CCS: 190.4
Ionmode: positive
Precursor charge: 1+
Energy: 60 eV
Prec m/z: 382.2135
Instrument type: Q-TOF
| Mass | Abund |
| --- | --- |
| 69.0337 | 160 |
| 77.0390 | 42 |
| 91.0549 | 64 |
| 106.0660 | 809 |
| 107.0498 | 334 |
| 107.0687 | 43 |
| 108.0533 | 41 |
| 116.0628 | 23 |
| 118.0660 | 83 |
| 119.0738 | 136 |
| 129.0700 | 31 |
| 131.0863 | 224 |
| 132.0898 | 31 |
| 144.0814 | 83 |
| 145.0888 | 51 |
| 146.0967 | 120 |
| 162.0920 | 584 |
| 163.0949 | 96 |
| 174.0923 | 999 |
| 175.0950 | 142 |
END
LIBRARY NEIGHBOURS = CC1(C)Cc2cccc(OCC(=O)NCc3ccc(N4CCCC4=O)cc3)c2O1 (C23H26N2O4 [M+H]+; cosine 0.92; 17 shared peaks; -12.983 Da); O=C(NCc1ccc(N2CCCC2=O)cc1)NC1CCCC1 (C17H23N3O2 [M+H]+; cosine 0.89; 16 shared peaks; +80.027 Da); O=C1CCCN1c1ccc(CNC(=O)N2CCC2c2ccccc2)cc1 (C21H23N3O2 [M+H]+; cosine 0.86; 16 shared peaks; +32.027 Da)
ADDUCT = [M+H]+
FORMULA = C22H27N3O3
FRAGMENTS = 174.0923 C11H12NO+, 162.0920 C10H12NO+, 146.0967 C10H12N+, 131.0863 C10H11+, 119.0738 C8H9N+, 107.0498 C7H7O+, 106.0660 C7H8N+, 69.0337 C4H5O+
NAME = 3-[4-(4-hydroxyphenyl)butan-2-yl]-1-{[4-(2-oxopyrrolidin-1-yl)phenyl]methyl}urea
SMILES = CC(CCc1ccc(O)cc1)NC(=O)NCc1ccc(N2CCCC2=O)cc1
